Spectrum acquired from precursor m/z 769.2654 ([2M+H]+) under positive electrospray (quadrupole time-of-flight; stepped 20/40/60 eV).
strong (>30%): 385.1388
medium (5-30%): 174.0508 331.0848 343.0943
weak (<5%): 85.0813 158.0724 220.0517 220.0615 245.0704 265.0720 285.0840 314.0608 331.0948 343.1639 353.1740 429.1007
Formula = C18H19F3N2O4
Groups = carboxylic acid; amide; lactam; benzene ring; trifluoromethyl
Smiles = O=C(NC(C(=O)O)c1ccccc1C(F)(F)F)C1CC(=O)N(CC2CC2)C1
Name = 2-{[1-(cyclopropylmethyl)-5-oxopyrrolidin-3-yl]formamido}-2-[2-(trifluoromethyl)phenyl]acetic acid
